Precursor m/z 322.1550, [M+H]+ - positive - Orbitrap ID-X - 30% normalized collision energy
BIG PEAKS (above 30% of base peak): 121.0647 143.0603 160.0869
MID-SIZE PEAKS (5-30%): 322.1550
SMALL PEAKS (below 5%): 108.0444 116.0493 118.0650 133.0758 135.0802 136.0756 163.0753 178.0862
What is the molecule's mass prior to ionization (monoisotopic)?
321.1477
Formula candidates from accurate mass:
C19H19N3O2 (0.0 ppm), C12H19N9S (-2.1 ppm), C13H25Cl2N5 (-3.0 ppm), C16H20FN3O3 (-3.6 ppm), C8H22ClF2N7O2 (-4.5 ppm); 17 CHNOPSFCl formulas within 5 ppm
Molecular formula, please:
C19H19N3O2
What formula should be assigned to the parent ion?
C19H20N3O2+
Peak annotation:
160.0869 C9H10N3+; 143.0603 C9H7N2+; 121.0647 C8H9O+
Can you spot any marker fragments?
121.0647 = methoxybenzyl
Best-matching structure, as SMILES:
COc1ccc(CCC(=O)NN=Cc2c[nH]c3ccccc23)cc1
